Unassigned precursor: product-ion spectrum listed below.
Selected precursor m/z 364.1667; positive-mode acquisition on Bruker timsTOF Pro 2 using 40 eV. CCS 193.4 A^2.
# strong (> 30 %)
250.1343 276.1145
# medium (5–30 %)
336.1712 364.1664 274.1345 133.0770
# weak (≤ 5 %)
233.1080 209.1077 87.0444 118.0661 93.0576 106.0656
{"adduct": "[M+H]+", "neutral_losses": "CO (carbon monoxide) to 336.1712; C4H8O2 (C4H8O2) to 276.1145", "formula": "C21H21N3O3", "smiles": "O1CCOC(C(=O)Nc2cc(-c3cccc(C)c3)nn2-c2ccccc2)C1"}
